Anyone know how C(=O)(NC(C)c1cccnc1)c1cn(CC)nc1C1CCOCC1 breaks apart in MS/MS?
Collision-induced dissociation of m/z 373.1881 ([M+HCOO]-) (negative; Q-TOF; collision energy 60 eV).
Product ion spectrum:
78.034 100 C5H4N-
132.032 26
151.089 15 C8H11N2O-
226.135 24
284.167 7
CCS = 198.1
